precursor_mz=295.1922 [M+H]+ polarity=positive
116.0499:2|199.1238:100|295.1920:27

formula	C18H22N4
fragments	199.1238 C13H15N2+
smiles	Cc1cc(C)n(CC2CCCN2Cc2cccc(C#N)c2)n1
name	3-({2-[(3,5-dimethyl-1H-pyrazol-1-yl)methyl]pyrrolidin-1-yl}methyl)benzonitrile
instrument	Bruker timsTOF Pro 2
collision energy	20 eV
ccs	170.0
